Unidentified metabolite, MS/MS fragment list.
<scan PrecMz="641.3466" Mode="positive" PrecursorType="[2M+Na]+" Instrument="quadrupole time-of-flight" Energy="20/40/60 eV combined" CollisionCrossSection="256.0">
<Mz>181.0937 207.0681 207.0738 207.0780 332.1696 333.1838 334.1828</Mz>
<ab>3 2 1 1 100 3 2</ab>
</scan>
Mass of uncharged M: 309.1801
Formula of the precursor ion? C28H46N10NaO6+
MS2 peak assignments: 332.1696 C14H23N5NaO3+
Write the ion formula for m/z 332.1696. C14H23N5NaO3+
Formula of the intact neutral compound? C14H23N5O3
Rings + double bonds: 6
Substructures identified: amide, urea, pyrazole
Write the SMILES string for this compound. CCCn1nccc1NC(=O)NCC1(C(N)=O)CCOCC1
